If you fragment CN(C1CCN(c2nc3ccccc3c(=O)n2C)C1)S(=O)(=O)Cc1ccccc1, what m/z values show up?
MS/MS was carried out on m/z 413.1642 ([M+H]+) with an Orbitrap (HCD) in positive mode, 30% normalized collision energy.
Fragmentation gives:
M/Z: 84.0802; 91.0538; 200.0813; 228.1129; 257.1396; 318.1603; 349.2021; 413.1641
RelativeIntensity: 4; 100; 4; 15; 7; 3; 15; 20
ann: C5H10N+; C7H7+; C11H10N3O+; C13H14N3O+; C14H17N4O+; -; -; C21H25N4O3S+
